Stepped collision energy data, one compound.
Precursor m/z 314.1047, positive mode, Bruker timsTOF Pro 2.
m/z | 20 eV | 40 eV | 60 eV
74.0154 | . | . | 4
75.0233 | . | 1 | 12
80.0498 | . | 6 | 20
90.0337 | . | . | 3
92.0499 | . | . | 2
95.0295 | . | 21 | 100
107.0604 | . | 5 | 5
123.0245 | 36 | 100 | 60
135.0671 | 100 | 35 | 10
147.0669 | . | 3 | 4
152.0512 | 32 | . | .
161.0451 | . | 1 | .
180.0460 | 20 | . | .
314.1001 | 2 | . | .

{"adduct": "[M+H]+", "fragments": "180.0460 C9H7FNO2+; 152.0512 C8H7FNO+; 123.0245 C7H4FO+; 95.0295 C6H4F+; 75.0233 C6H3+", "formula": "C15H12FN5O2", "smiles": "c1cc(F)cc(C(=O)NCC(=O)Nc2ccc3[nH]nnc3c2)c1", "name": "N-(1H-1,2,3-benzotriazol-5-yl)-2-[(3-fluorophenyl)formamido]acetamide"}
